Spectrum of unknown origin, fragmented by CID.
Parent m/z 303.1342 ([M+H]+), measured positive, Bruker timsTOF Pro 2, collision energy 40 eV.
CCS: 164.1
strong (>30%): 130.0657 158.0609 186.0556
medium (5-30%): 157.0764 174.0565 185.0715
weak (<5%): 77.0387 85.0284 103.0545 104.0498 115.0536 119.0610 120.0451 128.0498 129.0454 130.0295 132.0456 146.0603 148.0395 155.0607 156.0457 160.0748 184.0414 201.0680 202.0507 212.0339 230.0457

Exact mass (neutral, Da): 302.1267. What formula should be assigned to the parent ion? C16H19N2O4+. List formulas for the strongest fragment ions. 186.0556 C11H8NO2+; 158.0609 C10H8NO+; 130.0657 C9H8N+. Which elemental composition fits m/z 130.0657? C9H8N+. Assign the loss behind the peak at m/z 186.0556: C5H11NO2. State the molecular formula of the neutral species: C16H18N2O4. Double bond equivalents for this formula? 9. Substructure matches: carboxylic acid, lactam, benzene ring. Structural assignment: CC(C)CN1C(=O)c2ccccc2N2C(=O)CCC12C(=O)O.
